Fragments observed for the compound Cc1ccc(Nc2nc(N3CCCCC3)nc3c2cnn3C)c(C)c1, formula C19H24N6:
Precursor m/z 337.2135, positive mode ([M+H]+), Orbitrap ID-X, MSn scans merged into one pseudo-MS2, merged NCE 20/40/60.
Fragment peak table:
major (above 30% of base peak): 337.2132 [C19H25N6+], 307.1665 [C17H19N6+], 281.1511 [C15H17N6+], 269.1509 [C14H17N6+], 252.1243 [C14H14N5+], 237.1009 [C13H11N5+] | moderate (5-30%): 335.1978, 236.0931 [C13H10N5+], 222.0774, 209.0822, 105.0697 [C8H9+], 79.0541
